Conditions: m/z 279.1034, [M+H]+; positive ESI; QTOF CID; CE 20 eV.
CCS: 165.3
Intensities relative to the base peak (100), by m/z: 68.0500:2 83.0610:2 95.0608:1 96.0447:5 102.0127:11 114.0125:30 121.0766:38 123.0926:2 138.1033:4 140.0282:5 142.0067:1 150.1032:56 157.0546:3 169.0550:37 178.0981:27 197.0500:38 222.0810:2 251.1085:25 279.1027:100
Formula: C11H14N6OS
Smiles: C1C(n2cc(C)cn2)CN1CC(=O)Nc1nncs1
